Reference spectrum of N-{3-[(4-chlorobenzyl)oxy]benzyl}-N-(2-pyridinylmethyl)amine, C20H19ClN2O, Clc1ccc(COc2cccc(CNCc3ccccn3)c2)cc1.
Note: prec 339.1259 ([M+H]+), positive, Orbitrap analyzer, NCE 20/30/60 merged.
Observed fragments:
91.0539 2 = C7H7+;
107.0602 8 = C6H7N2+;
125.0149 100 = C7H6Cl+;
152.0617 2 = C12H8+;
153.0695 3 = C12H9+;
167.0853 10 = C13H11+;
168.0932 8 = C13H12+;
175.0308 6;
177.0697 2 = C14H9+;
178.0776 5 = C14H10+;
181.0646 3 = C13H9O+;
195.0804 6 = C14H11O+;
196.0881 3;
203.0622 9 = C13H12Cl+;
231.0572 87 = C14H12ClO+;
339.1254 70 = C20H20ClN2O+
